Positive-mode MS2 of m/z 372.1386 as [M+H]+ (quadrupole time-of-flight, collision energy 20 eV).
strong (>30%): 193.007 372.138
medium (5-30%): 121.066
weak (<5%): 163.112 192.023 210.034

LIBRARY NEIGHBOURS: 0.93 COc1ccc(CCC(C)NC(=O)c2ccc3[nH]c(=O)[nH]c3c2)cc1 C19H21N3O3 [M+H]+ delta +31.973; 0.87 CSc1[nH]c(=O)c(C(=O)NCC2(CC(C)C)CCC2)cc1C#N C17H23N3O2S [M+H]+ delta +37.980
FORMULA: C19H21N3O3S
PRECURSOR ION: C19H22N3O3S+
GROUPS: amide; methoxy; benzene ring; thiazole; pyrimidine
SMILES: COc1ccc(CCC(C)NC(=O)c2cnc3scc(C)n3c2=O)cc1
